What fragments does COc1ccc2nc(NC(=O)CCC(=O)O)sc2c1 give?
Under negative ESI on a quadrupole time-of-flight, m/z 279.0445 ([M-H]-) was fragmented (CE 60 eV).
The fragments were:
[
164.0047 : 100
130.0171 : 25
162.9975 : 18
136.9936 : 8
135.9860 : 6
190.9887 : 4
131.0258 : 4
119.0259 : 4
]
Ion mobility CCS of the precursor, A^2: 224.9
